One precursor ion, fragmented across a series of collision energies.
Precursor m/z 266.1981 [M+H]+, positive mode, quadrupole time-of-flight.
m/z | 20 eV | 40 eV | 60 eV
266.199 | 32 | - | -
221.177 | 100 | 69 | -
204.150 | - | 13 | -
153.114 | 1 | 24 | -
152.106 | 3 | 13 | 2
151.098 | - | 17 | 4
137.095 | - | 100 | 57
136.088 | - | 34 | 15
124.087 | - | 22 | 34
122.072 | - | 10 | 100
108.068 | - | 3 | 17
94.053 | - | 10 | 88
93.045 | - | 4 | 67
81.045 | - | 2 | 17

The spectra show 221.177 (C12H21N4+) as the strongest signal at low energy, with 122.072 (C6H8N3+) taking its place at high energy.
{"fragments": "221.177 C12H21N4+, 204.150 C12H18N3+, 153.114 C7H13N4+, 151.098 C7H11N4+, 136.088 C7H10N3+, 124.087 C6H10N3+, 122.072 C6H8N3+, 108.068 C6H8N2+", "formula": "C13H23N5O", "smiles": "CN(C)c1nccc(CNC(C(N)=O)C(C)(C)C)n1"}
